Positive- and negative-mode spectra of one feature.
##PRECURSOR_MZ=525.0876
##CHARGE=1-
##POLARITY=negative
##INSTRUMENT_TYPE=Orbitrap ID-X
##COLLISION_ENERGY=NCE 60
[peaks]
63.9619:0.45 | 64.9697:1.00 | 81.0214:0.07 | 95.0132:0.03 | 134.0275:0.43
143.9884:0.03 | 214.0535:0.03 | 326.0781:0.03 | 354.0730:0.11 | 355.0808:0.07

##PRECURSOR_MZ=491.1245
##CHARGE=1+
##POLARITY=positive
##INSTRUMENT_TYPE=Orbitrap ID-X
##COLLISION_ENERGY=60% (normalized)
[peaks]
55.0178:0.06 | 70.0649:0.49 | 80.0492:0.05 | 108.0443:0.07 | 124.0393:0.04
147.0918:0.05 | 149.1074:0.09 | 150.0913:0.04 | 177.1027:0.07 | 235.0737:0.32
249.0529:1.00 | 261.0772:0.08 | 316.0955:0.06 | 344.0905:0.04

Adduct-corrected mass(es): 490.1182 from 525.0876 as [M+Cl]-; 490.1172 from 491.1245 as [M+H]+.
Deduce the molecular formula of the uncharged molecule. C24H21F3N2O4S
Can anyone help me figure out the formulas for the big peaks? from the [M+Cl]- precursor, 134.0275 C4H8NO2S-; 64.9697 HO2S-; 63.9619 O2S-
Which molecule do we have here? TBOPP
SMILES: FC(F)(F)c1cccc(-c2ccc(C(=O)Cn3cc(S(=O)(=O)N4CCCC4)ccc3=O)cc2)c1
